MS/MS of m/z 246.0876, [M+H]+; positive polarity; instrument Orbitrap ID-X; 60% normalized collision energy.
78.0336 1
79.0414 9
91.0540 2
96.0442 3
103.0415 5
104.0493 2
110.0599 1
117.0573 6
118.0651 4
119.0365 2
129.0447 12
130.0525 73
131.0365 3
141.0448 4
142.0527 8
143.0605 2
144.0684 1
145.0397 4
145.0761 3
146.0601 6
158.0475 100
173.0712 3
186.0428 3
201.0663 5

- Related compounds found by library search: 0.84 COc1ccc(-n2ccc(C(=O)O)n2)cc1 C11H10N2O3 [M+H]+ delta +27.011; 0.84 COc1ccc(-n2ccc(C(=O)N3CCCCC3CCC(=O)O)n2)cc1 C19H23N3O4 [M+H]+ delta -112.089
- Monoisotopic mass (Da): 245.0800
- Anyone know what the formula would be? C12H11N3O3
- What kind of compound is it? Pyridines and derivatives / Bipyridines and oligopyridines
- Substructures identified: amide; methoxy; pyridine
- Which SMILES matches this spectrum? c1ccnc(-c2nc(C(N)=O)cc(OC)c2O)c1
- What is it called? Dipyrimicin B
